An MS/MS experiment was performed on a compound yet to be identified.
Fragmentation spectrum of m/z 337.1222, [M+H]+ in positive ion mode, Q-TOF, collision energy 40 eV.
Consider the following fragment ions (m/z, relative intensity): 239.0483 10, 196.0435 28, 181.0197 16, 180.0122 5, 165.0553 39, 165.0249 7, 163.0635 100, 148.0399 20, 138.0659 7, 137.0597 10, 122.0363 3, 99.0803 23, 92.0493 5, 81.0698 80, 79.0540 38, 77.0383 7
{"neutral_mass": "336.1144", "fragments": "99.0803 C6H11O+, 81.0698 C6H9+, 79.0540 C6H7+", "formula": "C16H20N2O4S", "rdbe": "8", "smiles": "COc1ccc(-c2nnc(SCC3CCCCO3)o2)cc1OC"}
